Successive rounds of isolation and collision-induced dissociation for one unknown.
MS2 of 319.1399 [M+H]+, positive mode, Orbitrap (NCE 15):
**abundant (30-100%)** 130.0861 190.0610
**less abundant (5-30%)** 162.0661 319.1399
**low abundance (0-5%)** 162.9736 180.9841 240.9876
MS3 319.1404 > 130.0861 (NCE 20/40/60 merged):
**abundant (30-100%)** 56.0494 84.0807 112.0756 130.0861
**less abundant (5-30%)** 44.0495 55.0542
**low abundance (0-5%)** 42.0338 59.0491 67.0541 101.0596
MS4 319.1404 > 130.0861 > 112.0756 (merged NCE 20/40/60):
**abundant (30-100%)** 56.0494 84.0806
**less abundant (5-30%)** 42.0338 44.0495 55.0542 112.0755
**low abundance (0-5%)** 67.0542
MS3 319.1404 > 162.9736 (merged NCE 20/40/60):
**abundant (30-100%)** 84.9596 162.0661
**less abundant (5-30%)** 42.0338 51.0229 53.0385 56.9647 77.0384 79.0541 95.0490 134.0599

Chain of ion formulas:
C15H19N4O4+ -(C9H7N3O2)-> C6H12NO2+ -(H2O)-> C6H10NO+
FORMULA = C15H18N4O4
SMILES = Cc1nc2cc[nH]n2c(=O)c1CC(=O)N1CCCC(C(=O)O)C1
